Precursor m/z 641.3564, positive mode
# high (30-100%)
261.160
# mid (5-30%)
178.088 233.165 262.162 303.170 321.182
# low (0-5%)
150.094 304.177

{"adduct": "[2M+H]+", "neutral_mass": "320.1736", "formula": "C17H24N2O4", "smiles": "CC1(C)CCc2onc(C(=O)N3CCCCC3CC(=O)O)c2C1", "instrument": "Bruker timsTOF Pro 2", "collision_energy": "60 eV", "ccs": "242.6"}
